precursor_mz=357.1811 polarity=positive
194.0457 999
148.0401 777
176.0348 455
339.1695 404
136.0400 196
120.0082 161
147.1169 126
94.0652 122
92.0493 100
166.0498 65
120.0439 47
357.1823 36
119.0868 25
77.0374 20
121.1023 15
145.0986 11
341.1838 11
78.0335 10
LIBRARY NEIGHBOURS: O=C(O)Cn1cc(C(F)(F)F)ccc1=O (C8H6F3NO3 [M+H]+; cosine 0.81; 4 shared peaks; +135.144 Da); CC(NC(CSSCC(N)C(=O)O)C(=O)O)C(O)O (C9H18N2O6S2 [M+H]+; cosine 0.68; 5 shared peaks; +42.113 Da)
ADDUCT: [M+H]+
NEUTRAL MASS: 356.1736
FORMULA: C20H24N2O4
FRAGMENTS: 339.1695 C20H23N2O3+; 194.0457 C9H8NO4+; 176.0348 C9H6NO3+; 148.0401 C8H6NO2+; 147.1169 C11H15+; 136.0400 C7H6NO2+; 120.0082 C6H2NO2+; 94.0652 C6H8N+
GROUPS: ester; amide; benzene ring; pyridine
SMILES: Cc1cc(C)c(CCNC(=O)COC(=O)c2ccc(C)[nH]c2=O)c(C)c1
INSTRUMENT: Bruker timsTOF Pro 2
COLLISION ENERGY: 20/40/60 eV combined
CCS: 183.3
